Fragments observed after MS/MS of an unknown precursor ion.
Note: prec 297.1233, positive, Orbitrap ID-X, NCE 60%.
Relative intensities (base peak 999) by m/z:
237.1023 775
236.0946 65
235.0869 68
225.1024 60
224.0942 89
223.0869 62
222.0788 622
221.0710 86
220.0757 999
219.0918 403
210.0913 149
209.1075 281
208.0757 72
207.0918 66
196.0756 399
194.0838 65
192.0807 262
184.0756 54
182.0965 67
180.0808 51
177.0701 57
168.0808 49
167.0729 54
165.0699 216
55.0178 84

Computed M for [M+H]+: 297.1233 - 1.0073 = 296.1160
18 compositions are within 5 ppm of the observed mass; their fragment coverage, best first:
C17H16N2O3 -0.2 ppm, 100%
C11H17N6O2P +3.3 ppm, 100%
C10H13FN8O2 +5.0 ppm, 100%
C8H18FN6O3P -0.6 ppm, 98%
Result: C17H16N2O3 (-0.2 ppm, RDBE 11). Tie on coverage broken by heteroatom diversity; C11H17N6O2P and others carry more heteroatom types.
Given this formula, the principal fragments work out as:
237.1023 C15H13N2O+, loss of acetic acid (C2H4O2)
224.0942 C14H12N2O+, loss of C3H5O2
222.0788 C14H10N2O+, loss of C3H7O2
220.0757 C15H10NO+, loss of C2H7NO2
219.0918 C15H11N2+, loss of C2H6O3
210.0913 C14H12NO+, loss of C3H5NO2
209.1075 C14H13N2+, loss of C3H4O3
192.0807 C14H10N+, loss of C3H7NO3
165.0699 C13H9+, loss of C4H8N2O3
Confirmed: Cc1c[nH]c(C=C2C(=O)Nc3ccccc32)c1CCC(=O)O (C17H16N2O3).
Class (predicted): Indoles and derivatives / Indolines
